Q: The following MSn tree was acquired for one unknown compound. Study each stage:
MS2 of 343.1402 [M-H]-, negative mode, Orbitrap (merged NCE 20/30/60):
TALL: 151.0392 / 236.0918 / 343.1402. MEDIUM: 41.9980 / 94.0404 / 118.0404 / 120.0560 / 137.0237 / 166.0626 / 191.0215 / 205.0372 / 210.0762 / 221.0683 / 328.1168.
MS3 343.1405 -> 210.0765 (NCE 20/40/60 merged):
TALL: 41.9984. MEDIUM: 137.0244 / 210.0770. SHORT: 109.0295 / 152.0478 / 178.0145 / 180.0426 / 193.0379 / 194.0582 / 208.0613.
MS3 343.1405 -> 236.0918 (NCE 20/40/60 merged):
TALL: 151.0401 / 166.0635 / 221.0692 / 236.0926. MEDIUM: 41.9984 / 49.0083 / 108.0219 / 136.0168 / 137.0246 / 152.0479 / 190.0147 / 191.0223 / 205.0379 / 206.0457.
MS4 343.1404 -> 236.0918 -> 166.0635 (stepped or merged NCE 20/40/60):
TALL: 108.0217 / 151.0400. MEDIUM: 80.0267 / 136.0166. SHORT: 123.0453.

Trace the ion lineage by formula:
C17H19N4O4- -(C7H7N3)-> C10H12NO4-
C17H19N4O4- -(C5H5N3)-> C12H14NO4- -(C3H4NO)-> C9H10O3-
FORMULA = C17H20N4O4
SMILES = c1(C(=O)NC2CN(c3cnccn3)C2)cc(OC)c(OC)c(OC)c1
